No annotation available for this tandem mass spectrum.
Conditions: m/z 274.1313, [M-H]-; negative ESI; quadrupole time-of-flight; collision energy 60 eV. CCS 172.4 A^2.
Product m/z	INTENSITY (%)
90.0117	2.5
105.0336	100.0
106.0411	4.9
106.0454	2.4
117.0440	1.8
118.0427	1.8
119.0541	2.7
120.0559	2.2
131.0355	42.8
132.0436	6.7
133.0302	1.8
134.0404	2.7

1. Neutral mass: 275.1382
2. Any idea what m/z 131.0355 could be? C6H3N4-
3. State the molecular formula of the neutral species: C13H17N5O2
4. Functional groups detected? amide, pyrazole
5. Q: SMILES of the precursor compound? Cn1cc(-c2n[nH]cc2C(=O)NC2CCOCC2)cn1
6. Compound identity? 1'-methyl-N-(oxan-4-yl)-1H,1'H-[3,4'-bipyrazole]-4-carboxamide
